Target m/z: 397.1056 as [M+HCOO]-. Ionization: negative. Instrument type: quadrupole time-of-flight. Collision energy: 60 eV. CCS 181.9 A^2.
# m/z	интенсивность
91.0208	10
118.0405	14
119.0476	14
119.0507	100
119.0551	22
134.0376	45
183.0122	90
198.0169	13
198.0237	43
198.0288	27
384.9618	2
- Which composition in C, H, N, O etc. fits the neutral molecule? C16H20N2O5S
- Annotation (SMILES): c1(S(=O)(=O)N2CC3COCCC3(C(N)=O)C2)cccc2c1OCC2
- What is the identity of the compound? (3aR,7aR)-2-(2,3-dihydro-1-benzofuran-7-sulfonyl)-octahydropyrano[3,4-c]pyrrole-7a-carboxamide
